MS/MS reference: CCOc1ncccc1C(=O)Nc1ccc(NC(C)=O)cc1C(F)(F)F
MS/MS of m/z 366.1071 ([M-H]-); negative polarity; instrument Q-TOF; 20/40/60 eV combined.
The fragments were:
<m_z>94.0307 120.0065 133.0205 163.0312 197.0531 200.0330 201.0284 205.0412 217.0592 243.0390 338.0777 366.1082</m_z>
<I>12 4 3 2 8 3 34 3 9 36 10 100</I>
<label>"" "" "" "" "C9H7F2N2O-" "C9H5F3NO-" "C8H4F3N2O-" "" "C9H8F3N2O-" "C10H6F3N2O2-" "C15H11F3N3O3-" "C17H15F3N3O3-"</label>
CCS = 185.3
